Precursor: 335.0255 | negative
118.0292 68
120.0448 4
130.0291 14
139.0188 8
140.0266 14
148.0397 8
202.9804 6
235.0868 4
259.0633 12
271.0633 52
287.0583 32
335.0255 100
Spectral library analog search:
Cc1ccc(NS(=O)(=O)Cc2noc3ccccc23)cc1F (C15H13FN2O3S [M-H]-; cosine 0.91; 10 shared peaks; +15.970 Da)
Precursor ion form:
[M-H]-
Which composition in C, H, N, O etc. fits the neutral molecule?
C15H13ClN2O3S
Parent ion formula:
C15H12ClN2O3S-
What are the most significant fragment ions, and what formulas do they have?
140.0266 C7H7ClN-, 130.0291 C8H4NO-, 120.0448 C7H6NO-, 118.0292 C7H4NO-
For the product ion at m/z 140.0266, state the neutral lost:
C8H5NO3S
Any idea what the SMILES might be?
Cc1ccc(NS(=O)(=O)Cc2noc3ccccc23)c(Cl)c1
Instrument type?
Orbitrap ID-X
Which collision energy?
NCE 20%
